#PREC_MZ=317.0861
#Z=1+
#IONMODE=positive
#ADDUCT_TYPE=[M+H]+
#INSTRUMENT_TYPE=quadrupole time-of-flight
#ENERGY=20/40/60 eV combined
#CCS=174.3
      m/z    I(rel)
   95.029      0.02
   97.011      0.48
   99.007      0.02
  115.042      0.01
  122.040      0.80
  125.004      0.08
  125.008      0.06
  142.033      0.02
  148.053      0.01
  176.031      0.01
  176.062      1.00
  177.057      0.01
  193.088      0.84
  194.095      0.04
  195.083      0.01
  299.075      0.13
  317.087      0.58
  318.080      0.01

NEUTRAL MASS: 316.0794
PRECURSOR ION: C15H14FN4OS+
FRAGMENTS: 299.075 C15H12FN4S+, 193.088 C9H10FN4+, 176.062 C9H7FN3+, 97.011 C5H5S+
NEUTRAL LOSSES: H2O (water) to 299.075
FORMULA: C15H13FN4OS
RDBE: 11
GROUPS: amide, benzene ring, thiophene, aryl fluoride
NAME: N-{[3-(4-fluorophenyl)-1H-1,2,4-triazol-5-yl]methyl}-2-(thiophen-2-yl)acetamide
SMILES: O=C(Cc1cccs1)NCc1nc(-c2ccc(F)cc2)n[nH]1
